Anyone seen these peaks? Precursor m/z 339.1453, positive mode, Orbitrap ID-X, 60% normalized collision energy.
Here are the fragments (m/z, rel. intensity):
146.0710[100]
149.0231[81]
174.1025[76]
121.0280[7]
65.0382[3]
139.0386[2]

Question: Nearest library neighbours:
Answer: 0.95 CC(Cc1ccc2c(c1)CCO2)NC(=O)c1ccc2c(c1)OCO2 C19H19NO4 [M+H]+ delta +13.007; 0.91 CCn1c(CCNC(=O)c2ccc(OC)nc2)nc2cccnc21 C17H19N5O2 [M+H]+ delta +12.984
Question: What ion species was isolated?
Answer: [M+H]+
Question: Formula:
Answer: C18H18N4O3
Question: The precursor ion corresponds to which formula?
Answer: C18H19N4O3+
Question: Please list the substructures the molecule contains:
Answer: amide; benzene ring; pyridine; imidazole
Question: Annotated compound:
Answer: N-(2-{3-ETHYL-3H-IMIDAZO[4,5-B]PYRIDIN-2-YL}ETHYL)-2H-1,3-BENZODIOXOLE-5-CARBOXAMIDE
Question: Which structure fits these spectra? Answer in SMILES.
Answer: CCn1c(CCNC(=O)c2ccc3c(c2)OCO3)nc2cccnc21
